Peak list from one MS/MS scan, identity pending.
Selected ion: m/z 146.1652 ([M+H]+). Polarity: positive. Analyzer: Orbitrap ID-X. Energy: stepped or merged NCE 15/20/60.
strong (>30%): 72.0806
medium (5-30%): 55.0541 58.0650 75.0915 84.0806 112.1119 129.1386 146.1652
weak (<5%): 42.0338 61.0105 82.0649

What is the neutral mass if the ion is [M+H]+? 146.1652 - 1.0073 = 145.1579 Da.
Result: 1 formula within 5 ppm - C7H19N3, +0.2 ppm, RDBE 0.
Observed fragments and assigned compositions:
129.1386 C7H17N2+, loss of ammonia (H3N)
112.1119 C7H14N+, loss of H6N2
84.0806 C5H10N+, loss of C2H10N2
75.0915 C3H11N2+, loss of C4H9N
72.0806 C4H10N+, loss of C3H10N2
Confirmed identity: spermidine, C7H19N3, NCCCCNCCCN
To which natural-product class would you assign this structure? Alkaloids; Ornithine alkaloids
